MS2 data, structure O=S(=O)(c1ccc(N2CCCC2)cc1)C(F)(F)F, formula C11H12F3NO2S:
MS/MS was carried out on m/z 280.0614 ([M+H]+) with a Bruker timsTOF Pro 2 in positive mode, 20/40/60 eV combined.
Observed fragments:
* 76.0306  2
* 91.0542  3
* 104.0496  9
* 105.0575  42
* 117.0575  4
* 118.0652  5
* 132.0810  2
* 147.1049  100
* 238.0147  6
* 280.0620  84
